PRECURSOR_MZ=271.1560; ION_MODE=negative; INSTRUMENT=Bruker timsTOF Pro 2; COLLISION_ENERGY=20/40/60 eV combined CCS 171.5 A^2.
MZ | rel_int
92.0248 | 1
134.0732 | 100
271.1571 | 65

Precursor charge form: [M-H]-. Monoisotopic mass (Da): 272.1637. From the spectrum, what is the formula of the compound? C15H20N4O. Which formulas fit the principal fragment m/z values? 134.0732 C7H8N3-. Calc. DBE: 8. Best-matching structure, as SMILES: CC1CC1N1CC(Nc2ccnc(C3CC3)n2)CC1=O.
